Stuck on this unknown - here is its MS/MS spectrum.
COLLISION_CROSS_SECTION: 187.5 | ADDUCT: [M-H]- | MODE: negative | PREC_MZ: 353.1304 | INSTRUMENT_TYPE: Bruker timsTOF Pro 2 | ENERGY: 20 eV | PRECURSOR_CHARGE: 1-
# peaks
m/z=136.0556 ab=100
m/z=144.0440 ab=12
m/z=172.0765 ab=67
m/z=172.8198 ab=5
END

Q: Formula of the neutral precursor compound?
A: C20H19FN2O3
Q: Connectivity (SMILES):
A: O=C(C1CCCN1C(=O)c1ccccc1O)N1CCc2c(F)cccc21
